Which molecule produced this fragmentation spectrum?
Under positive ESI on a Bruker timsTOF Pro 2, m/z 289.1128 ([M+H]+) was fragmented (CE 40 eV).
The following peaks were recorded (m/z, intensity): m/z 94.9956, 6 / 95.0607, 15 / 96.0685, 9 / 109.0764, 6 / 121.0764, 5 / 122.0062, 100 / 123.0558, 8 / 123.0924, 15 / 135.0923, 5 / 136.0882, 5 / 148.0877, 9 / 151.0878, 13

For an [M+H]+ ion, the uncharged species has mass 289.1128 - 1.0073 = 288.1055 Da.
formula_candidates=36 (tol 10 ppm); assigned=C14H16N4OS; error=+3.6 ppm; rdbe=9
Subformula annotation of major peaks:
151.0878 C8H11N2O+, loss of C6H6N2S
148.0877 C8H10N3+, loss of C6H7NOS
123.0924 C7H11N2+, loss of C7H6N2OS
123.0558 C6H7N2O+, loss of C8H10N2S
122.0062 C6H4NS+, loss of C8H13N3O
96.0685 C5H8N2+, loss of C9H9N2OS
95.0607 C5H7N2+, loss of C9H10N2OS
Structural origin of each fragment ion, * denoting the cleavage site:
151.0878 *C1CCOC1c1nccn1C
123.0558 *COC(*)c1nccn1C
122.0062 *Cc1ccc(C#N)s1
96.0685 *C(*)c1nccn1C
Candidate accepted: Cn1ccnc1C1OCCC1NCc1ccc(C#N)s1, C14H16N4OS.
